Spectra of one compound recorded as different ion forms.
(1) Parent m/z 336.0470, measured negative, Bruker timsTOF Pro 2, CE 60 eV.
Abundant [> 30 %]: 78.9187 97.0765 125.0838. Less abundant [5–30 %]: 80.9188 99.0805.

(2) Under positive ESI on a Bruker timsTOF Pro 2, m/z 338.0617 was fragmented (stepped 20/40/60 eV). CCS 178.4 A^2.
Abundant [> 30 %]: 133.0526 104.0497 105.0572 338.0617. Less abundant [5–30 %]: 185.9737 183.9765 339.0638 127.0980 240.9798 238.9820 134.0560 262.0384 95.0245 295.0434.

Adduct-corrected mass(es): 337.0543 from 336.0470 as [M-H]-; 337.0544 from 338.0617 as [M+H]+.
Q: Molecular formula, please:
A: C13H16BrN5O
Q: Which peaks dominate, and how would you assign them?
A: from the [M+H]+ precursor, 183.9765 C7H7BrN+; 133.0526 C6H5N4+; 127.0980 C5H11N4+; 105.0572 C7H7N+; 104.0497 C7H6N+
Q: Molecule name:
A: N-(4-bromophenyl)-2-(5-tert-butyl-1H-1,2,3,4-tetrazol-1-yl)acetamide
Q: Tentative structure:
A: CC(C)(C)c1nnnn1CC(=O)Nc1ccc(Br)cc1
